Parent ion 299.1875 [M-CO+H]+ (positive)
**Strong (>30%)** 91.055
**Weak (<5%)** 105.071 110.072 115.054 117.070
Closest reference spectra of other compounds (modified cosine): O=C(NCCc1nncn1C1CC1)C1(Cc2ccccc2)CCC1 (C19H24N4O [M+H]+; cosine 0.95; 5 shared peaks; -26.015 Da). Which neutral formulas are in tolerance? C13H25F3N4S (-0.2 ppm), C15H31FO2S2 (+0.6 ppm), C18H22N4O2 (+2.6 ppm), C15H32ClO3P (-8.0 ppm); 33 CHNOPSFCl formulas within 10 ppm. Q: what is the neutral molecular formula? C18H22N4O2. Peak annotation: 115.054 C9H7+, 110.072 C5H8N3+, 91.055 C7H7+. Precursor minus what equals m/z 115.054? C8H16N4O. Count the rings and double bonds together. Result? 10. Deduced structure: COCc1nc2n(n1)CC(NC(=O)c1cccc3c1CCC3)CC2. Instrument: Bruker timsTOF Pro 2. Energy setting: 60 eV. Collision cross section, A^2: 166.1.
